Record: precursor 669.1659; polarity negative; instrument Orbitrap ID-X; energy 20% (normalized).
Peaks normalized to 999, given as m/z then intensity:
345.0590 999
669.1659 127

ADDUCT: [M-H]-
FORMULA: C29H34O18
RDBE: 13
CLASS: Flavonoid glycosides
NP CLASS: Shikimates and Phenylpropanoids; Flavonoids
SMILES: COc1cc(-c2oc3cc(O)c(OC)c(O)c3c(=O)c2OC2OC(COC3OC(CO)C(O)C(O)C3O)C(O)C(O)C2O)ccc1O
NAME: Spinacetin 3-gentiobioside
